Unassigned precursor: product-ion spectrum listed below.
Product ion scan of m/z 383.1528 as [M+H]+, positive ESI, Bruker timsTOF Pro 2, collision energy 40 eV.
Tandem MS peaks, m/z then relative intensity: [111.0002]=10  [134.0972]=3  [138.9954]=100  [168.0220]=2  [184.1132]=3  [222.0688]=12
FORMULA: C22H23ClN2O2
SMILES: O=C(Nc1ccc2c(c1)CCC2)C1CCN(C(=O)c2ccc(Cl)cc2)CC1
